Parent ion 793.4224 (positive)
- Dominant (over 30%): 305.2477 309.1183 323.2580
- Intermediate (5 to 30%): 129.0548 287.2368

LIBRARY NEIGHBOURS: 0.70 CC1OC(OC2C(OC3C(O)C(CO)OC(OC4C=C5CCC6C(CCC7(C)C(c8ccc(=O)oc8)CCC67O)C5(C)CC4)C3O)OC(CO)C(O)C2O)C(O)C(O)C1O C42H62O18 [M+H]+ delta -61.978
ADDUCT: [M+H]+
FORMULA: C38H64O17
CLASS: Prenol lipids / Terpene glycosides
SMILES: C1CC(OC2OC(CO)C(OC3OC(C)C(O)C(O)C3O)C(O)C2O)C(C)(C)C2CC=C3CC(C)(C(CO)OC4OC(CO)C(O)C(O)C4O)CCC3C12C
INSTRUMENT: Orbitrap ID-X
COLLISION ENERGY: NCE 15%
